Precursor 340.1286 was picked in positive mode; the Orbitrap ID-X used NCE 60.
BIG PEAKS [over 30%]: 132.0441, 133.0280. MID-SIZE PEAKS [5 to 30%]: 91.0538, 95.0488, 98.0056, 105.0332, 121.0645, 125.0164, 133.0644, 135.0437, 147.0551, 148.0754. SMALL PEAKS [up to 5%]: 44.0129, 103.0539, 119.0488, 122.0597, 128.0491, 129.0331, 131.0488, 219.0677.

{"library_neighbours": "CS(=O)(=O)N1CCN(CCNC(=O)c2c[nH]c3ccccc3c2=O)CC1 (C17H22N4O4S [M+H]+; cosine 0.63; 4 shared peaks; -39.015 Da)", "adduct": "[M+H]+", "candidate_formulas": "C18H17N3O4 (-1.7 ppm), C12H22ClF4NO3 (-3.3 ppm), C13H20F3N3O2S (-4.4 ppm); 31 CHNOPSFCl formulas within 5 ppm", "formula": "C18H17N3O4", "fragments": "133.0644 C9H9O+, 133.0280 C8H5O2+, 132.0441 C8H6NO+", "rdbe": "12", "smiles": "COc1ccc(C(CC2OC(=O)c3ccccc32)=NNC(N)=O)cc1"}
